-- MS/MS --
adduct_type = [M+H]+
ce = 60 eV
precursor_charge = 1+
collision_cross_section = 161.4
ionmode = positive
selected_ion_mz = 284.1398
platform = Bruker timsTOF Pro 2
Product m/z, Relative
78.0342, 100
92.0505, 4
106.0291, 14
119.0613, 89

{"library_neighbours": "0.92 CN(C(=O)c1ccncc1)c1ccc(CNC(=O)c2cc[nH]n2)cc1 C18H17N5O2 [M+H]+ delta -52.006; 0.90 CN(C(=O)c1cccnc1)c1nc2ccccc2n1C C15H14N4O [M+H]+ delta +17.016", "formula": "C16H17N3O2", "fragments": "119.0613 C7H7N2+, 106.0291 C6H4NO+, 78.0342 C5H4N+", "smiles": "CC(=O)NCc1ccc(N(C)C(=O)c2ccncc2)cc1"}
